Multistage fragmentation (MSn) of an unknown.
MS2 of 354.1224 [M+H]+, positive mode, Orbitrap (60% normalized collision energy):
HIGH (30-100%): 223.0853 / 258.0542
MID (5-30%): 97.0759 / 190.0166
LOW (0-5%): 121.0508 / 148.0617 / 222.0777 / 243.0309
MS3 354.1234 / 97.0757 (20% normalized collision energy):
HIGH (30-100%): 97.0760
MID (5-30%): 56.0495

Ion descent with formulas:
C17H17ClN7+, minus C12H8ClN5 gives C5H9N2+
Question: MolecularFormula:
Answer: C17H16ClN7
Question: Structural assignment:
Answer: Cc1cc(C)n(-c2nc(Nc3ccc(Cl)cc3)c3ncn(C)c3n2)n1
